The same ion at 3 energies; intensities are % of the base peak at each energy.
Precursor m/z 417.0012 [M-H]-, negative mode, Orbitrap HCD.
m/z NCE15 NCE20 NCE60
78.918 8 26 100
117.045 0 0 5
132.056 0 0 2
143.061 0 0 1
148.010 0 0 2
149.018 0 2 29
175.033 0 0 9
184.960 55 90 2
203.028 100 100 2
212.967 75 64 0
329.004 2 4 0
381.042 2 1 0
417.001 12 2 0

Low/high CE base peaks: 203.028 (C10H7N2OS-) / 78.918 (Br-).
- Which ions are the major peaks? 212.967 C7H6BrN2O-, 203.028 C10H7N2OS-, 149.018 C7H5N2S-, 78.918 Br-
- Determine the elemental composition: C17H15BrN4O2S
- Structural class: Organoheterocyclic compounds > Benzimidazoles
- Putative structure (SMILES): CC(Sc1nc2ccccc2[nH]1)C(=O)NN=Cc1cc(Br)ccc1O
- Common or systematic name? KH7
